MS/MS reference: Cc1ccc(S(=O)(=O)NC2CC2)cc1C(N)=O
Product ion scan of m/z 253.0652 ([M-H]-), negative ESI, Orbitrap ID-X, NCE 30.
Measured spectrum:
41.9979=100.0 198.0216=56.0 134.0601=35.9 63.9618=21.9 210.0583=16.5 155.0159=15.2 120.0116=11.7 64.9695=10.0 253.0644=9.1
